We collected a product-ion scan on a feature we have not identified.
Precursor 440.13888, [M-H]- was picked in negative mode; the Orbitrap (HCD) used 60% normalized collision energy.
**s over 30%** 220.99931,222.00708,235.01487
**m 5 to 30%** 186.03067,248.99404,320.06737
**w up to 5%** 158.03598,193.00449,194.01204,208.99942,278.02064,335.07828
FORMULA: C23H24ClN3O4
SMILES: C1CN(CCc2ccccn2)CCN1C(=O)Cc1c(C)c2cc(Cl)c(O)cc2oc1=O
